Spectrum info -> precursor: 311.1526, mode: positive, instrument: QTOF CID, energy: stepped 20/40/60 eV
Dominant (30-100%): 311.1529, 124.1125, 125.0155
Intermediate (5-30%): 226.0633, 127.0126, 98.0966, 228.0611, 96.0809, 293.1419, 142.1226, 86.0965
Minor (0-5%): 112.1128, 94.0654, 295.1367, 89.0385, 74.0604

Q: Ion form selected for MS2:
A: [M+H]+
Q: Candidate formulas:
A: C16H23ClN2O2 (+1.7 ppm), C14H19FN4O3 (+3.9 ppm), C12H27N2O3PS (-8.6 ppm), C9H22N6O4S (+9.7 ppm); 32 CHNOPSFCl formulas within 10 ppm
Q: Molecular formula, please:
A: C16H23ClN2O2
Q: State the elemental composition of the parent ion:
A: C16H24ClN2O2+
Q: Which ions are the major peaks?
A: 293.1419 C16H22ClN2O+, 226.0633 C11H13ClNO2+, 142.1226 C8H16NO+, 125.0155 C7H6Cl+, 124.1125 C8H14N+, 98.0966 C6H12N+, 96.0809 C6H10N+, 86.0965 C5H12N+
Q: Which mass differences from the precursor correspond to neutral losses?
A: H2O (water) to 293.1419; C5H11N (piperidine) to 226.0633
Q: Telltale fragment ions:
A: 125.0155 = chlorobenzyl
Q: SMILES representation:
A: O=C(Cc1cccc(Cl)c1)NCC(O)CN1CCCCC1
